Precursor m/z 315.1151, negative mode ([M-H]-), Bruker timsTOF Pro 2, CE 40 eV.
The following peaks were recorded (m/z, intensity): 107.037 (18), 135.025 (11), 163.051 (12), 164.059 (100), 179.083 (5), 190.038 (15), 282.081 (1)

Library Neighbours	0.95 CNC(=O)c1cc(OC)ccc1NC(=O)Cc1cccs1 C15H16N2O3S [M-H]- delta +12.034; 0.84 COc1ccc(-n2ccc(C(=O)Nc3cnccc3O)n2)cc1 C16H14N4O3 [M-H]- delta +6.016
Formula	C17H17FN2O3
Fragments	190.038 C9H6N2O3-, 164.059 C8H8N2O2-, 163.051 C8H7N2O2-
Groups	amide; methoxy; benzene ring; aryl fluoride
Smiles	CNC(=O)c1cc(OC)ccc1NC(=O)Cc1ccc(F)cc1
Name	2-[2-(4-fluorophenyl)acetamido]-5-methoxy-N-methylbenzamide
